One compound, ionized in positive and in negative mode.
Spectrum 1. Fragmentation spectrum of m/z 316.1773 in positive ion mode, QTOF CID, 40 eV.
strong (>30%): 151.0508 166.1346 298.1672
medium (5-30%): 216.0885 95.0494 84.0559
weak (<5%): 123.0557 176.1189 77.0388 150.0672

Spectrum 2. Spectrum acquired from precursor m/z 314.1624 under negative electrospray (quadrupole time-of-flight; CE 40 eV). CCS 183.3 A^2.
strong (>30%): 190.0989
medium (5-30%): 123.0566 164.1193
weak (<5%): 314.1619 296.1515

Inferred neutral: 315.1700 from 316.1773 as [M+H]+, 315.1697 from 314.1624 as [M-H]-
1. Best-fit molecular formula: C16H21N5O2
2. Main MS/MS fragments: from the [M-H]- precursor, 190.0989 C10H12N3O-, 164.1193 C9H14N3-, 123.0566 C6H7N2O-
3. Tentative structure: Cc1n[nH]c(=O)c(C(=O)Nc2cc(C3CCCCC3)[nH]n2)c1C
4. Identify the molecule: N-(5-cyclohexyl-1H-pyrazol-3-yl)-5,6-dimethyl-3-oxo-2,3-dihydropyridazine-4-carboxamide
